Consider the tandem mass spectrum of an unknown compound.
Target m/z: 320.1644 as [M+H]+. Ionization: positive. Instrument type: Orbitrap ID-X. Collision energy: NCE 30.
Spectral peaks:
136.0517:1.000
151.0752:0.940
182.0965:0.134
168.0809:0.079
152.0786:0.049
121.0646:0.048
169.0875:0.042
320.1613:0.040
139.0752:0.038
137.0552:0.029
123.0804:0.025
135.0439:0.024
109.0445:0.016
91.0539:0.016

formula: C21H21NO2
smiles: COc1cccc(CNc2ccc3c4c(cccc24)CC3)c1OC
name: N-(2,3-dimethoxybenzyl)-1,2-dihydroacenaphthylen-5-amine
